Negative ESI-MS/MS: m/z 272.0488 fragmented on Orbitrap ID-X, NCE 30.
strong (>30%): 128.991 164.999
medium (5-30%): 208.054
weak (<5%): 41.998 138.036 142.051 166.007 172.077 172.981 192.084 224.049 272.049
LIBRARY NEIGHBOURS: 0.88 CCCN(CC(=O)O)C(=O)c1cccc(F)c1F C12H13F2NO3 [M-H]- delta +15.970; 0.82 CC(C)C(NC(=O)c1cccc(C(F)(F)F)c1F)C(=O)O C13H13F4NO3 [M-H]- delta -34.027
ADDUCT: [M-H]-
NEUTRAL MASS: 273.0568
FORMULA: C12H13ClFNO3
SMILES: O=C(O)C(NC(=O)c1cc(Cl)ccc1F)C(C)C
